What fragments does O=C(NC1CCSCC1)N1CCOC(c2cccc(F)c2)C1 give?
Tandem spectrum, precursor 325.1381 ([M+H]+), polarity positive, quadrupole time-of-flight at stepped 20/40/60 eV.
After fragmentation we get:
<pre>
    [182.0986, 100]
    [325.1394, 46]
    [208.0778, 37]
    [109.0457, 8]
    [101.0424, 8]
    [146.0439, 8]
</pre>
Collision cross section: 179.1
